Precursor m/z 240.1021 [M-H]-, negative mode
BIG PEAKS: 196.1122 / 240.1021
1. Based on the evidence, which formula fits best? C15H15NO2
2. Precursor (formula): C15H14NO2-
3. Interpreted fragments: 196.1122 C14H14N-
4. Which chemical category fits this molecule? Benzene and substituted derivatives / Benzoic acids and derivatives
5. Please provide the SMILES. c1cccc(C(=O)O)c1Nc1cccc(C)c1C
6. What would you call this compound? mefenamic acid
7. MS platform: Orbitrap ID-X
8. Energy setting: 20% (normalized)
